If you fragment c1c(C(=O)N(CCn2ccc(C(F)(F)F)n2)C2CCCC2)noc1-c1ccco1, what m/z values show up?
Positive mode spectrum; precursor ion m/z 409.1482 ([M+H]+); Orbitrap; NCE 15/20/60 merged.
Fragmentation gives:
idx mass/charge Intensity Annotation
1 409.1468 133 C19H20F3N4O3+
2 341.0853 999 C14H12F3N4O3+
3 321.0790 88 C14H11F2N4O3+
4 273.1233 379 C15H17N2O3+
5 206.0535 140 C7H7F3N3O+
6 205.0607 901 C10H9N2O3+
7 180.0291 454
8 161.0345 421 C8H5N2O2+
9 105.0446 96
10 95.0126 191
11 70.0286 132 C3H4NO+
12 45.0335 106
